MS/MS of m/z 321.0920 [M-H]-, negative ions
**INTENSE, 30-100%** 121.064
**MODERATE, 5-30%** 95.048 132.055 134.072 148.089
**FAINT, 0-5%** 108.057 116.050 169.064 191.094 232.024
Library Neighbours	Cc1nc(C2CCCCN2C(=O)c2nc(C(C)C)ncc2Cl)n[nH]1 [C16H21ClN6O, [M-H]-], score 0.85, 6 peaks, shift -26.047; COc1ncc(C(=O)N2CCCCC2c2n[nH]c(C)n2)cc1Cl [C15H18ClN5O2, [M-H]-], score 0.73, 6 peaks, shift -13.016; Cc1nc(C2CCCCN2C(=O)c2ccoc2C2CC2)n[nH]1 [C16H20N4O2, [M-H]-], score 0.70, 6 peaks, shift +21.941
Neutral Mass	322.0997
Formula	C15H16ClFN4O
Precursor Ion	C15H15ClFN4O-
Groups	amide; benzene ring; piperidine; aryl fluoride; aryl chloride
Name	1-(3-chloro-2-fluorobenzoyl)-2-(5-methyl-1H-1,2,4-triazol-3-yl)piperidine
Smiles	Cc1nc(C2CCCCN2C(=O)c2cccc(Cl)c2F)n[nH]1
Instrument	Bruker timsTOF Pro 2
Collision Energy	60 eV
Ccs	186.6
